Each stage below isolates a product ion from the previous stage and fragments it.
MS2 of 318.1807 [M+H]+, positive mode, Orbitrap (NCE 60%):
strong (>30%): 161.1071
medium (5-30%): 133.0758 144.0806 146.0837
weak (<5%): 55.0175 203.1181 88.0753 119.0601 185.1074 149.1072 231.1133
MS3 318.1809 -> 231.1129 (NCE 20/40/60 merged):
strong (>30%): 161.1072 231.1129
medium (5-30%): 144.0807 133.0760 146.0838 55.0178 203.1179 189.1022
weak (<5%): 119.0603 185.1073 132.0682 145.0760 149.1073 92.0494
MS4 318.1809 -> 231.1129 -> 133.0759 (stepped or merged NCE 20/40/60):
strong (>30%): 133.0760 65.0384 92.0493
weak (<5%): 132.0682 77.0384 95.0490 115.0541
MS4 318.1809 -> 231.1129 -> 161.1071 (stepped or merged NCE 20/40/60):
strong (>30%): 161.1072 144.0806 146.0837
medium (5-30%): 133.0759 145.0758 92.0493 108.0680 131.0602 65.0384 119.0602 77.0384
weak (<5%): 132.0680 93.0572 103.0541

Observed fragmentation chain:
C17H24N3O3+ -(C4H9NO)-> C13H15N2O2+ -(C5H6O2)-> C8H9N2+
C17H24N3O3+ -(C4H9NO)-> C13H15N2O2+ -(C3H2O2)-> C10H13N2+
{"formula": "C17H23N3O3", "name": "3,3-dimethyl-1-[3-(4-morpholinyl)-3-oxopropyl]-3,4-dihydro-2(1H)-quinoxalinone", "smiles": "CC1(C)Nc2ccccc2N(CCC(=O)N2CCOCC2)C1=O"}
